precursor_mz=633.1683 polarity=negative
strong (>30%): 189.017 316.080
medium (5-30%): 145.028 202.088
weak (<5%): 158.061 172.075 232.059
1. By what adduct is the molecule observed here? [2M-H]-
2. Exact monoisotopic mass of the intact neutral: 317.0875
3. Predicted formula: C14H14F3NO4
4. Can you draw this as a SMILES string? C1(CC(=O)O)CN(C(=O)c2ccccc2C(F)(F)F)CCO1
5. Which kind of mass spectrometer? Bruker timsTOF Pro 2
6. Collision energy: 40 eV
7. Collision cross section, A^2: 225.7
